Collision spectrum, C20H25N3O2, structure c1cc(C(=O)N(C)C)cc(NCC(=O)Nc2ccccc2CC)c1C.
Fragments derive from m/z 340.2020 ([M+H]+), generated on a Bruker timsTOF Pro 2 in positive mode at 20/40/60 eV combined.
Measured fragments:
High, above 30% of base peak: 191.118 [C11H15N2O+],295.145 [C18H19N2O2+]
Mid, 5-30%: 91.054 [C7H7+],118.066 [C8H8N+],120.081 [C8H10N+],146.061 [C9H8NO+],148.077 [C9H10NO+],340.204 [C20H26N3O2+]
Low, below 5%: 72.045 [C3H6NO+],93.070 [C7H9+],117.034 [C8H5O+],117.058 [C8H7N+],161.074
CCS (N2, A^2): 182.0
